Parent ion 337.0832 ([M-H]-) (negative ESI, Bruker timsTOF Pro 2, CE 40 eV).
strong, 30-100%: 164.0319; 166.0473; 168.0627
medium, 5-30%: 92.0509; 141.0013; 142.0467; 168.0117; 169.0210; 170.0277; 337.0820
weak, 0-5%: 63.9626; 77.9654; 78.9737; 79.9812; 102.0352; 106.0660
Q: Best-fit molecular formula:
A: C16H16F2N2O2S
Q: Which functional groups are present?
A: aniline nitrogen, sulfonamide, benzene ring, aryl fluoride
Q: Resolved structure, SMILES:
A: NS(=O)(=O)c1ccccc1CN1CCCc2cc(F)c(F)cc21
